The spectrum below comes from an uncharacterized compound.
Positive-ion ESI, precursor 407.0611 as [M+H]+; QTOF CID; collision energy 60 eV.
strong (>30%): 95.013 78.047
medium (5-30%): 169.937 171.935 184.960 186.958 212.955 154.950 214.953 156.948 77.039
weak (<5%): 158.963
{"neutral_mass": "406.0528", "precursor_ion": "C18H20BrN2O4+", "formula": "C18H19BrN2O4", "rdbe": "10", "smiles": "COc1ccc(Br)c(C(=O)NC2CCN(C(=O)c3ccoc3)CC2)c1"}
